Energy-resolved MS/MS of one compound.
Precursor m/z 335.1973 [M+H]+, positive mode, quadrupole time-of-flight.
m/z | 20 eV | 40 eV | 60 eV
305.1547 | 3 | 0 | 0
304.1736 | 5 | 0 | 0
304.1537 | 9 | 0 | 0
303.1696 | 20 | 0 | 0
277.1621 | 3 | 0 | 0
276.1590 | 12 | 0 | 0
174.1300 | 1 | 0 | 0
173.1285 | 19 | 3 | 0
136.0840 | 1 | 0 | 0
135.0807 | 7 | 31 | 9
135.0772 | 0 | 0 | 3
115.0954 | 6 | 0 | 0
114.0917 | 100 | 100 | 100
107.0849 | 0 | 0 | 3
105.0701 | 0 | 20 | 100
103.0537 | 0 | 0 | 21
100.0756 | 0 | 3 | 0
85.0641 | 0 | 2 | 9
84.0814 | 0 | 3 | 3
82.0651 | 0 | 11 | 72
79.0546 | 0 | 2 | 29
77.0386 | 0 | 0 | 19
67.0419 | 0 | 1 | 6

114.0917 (C6H12NO+) is most intense at low collision energy but is overtaken by 105.0701 (C8H9+) at high collision energy.
What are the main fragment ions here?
303.1696 C17H23N2O3+; 276.1590 C16H22NO3+; 173.1285 C8H17N2O2+; 135.0807 C9H11O+; 114.0917 C6H12NO+; 105.0701 C8H9+; 103.0537 C8H7+; 82.0651 C5H8N+
Which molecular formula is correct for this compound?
C18H26N2O4
2D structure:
C(OC)C1(C(=O)NC)CCCN1C(=O)Cc1cc(C)ccc1OC
